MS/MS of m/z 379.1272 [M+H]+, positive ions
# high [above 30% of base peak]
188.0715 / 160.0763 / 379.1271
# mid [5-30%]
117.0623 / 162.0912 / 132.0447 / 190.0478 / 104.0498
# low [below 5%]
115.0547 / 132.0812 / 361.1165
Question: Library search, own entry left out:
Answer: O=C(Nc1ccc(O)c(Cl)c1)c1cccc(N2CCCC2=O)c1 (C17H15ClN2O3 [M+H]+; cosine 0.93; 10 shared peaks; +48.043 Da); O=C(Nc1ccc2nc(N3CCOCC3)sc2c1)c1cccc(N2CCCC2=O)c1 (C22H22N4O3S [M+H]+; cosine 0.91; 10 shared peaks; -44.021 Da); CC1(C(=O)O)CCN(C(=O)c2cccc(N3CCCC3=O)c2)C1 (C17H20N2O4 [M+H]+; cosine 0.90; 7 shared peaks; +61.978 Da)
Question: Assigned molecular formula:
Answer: C19H17F3N2O3
Question: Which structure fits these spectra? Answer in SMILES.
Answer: O=C(Nc1ccc(OCC(F)(F)F)cc1)c1cccc(N2CCCC2=O)c1
Question: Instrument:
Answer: Bruker timsTOF Pro 2
Question: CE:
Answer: 20/40/60 eV combined
Question: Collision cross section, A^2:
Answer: 193.8
